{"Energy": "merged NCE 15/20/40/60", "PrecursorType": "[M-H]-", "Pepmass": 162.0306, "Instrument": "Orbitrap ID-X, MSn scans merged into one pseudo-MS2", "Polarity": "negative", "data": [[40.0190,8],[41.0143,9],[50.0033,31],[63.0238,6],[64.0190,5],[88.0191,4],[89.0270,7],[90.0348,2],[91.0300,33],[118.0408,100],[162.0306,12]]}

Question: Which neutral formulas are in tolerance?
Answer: C7H5N3O2 (-1.8 ppm)
Question: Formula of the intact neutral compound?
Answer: C7H5N3O2
Question: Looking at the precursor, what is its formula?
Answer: C7H4N3O2-
Question: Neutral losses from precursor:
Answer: CO2 (carbon dioxide) to 118.0408
Question: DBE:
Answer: 7
Question: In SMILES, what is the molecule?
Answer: O=C(O)c1ccc2nncn2c1
